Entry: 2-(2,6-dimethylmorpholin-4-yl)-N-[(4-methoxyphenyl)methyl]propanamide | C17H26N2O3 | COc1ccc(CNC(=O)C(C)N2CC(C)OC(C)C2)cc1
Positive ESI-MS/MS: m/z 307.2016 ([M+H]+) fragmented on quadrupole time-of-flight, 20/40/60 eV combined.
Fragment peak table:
77.0387 / 5 (C6H5+); 78.0462 / 4 (C6H6+); 84.0809 / 8 (C5H10N+); 91.0545 / 5 (C7H7+); 121.0653 / 74 (C8H9O+); 124.1126 / 3 (C8H14N+); 142.1233 / 100 (C8H16NO+); 307.2021 / 22 (C17H27N2O3+)
